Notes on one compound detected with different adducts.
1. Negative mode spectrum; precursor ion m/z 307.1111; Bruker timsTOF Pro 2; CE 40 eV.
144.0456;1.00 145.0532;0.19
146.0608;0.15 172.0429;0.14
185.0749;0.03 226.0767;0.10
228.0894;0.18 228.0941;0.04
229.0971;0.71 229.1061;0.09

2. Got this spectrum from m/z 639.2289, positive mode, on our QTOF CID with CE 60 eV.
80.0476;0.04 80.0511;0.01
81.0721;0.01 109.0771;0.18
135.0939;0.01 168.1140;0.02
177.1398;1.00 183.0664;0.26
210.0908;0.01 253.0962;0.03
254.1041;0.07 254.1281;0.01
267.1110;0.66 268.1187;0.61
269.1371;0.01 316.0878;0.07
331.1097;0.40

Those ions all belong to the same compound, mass 308.1184 from 307.1111 as [M-H]-; 308.1198 from 639.2289 as [2M+Na]+.
Question: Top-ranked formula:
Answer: C15H20N2O3S
Question: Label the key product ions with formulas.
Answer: from the [2M+Na]+ precursor, 267.1110 C14H16N2NaO2+; 80.0476 C3H7NNa+
Question: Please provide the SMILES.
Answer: COc1ccc2[nH]cc(CC(=O)NC(C)CS(C)=O)c2c1
